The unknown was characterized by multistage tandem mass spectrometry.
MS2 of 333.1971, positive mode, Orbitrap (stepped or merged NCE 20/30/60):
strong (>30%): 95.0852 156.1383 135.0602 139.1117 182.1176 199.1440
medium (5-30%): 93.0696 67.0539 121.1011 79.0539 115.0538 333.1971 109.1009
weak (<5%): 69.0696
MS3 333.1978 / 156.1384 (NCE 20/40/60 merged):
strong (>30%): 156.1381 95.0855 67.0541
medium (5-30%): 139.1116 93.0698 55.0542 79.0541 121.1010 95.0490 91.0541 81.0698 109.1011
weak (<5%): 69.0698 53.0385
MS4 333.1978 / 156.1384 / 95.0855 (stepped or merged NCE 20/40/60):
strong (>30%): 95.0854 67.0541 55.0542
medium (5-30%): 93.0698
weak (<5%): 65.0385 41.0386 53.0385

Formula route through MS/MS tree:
C19H26FN2O2+, minus C10H8FNO gives C9H18NO+, minus C2H7NO gives C7H11+
Name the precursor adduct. [M+H]+
Suggest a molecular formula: C19H25FN2O2
Give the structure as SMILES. O=C(NC1CCc2c(F)cccc21)NC1CCCC12CCOCC2
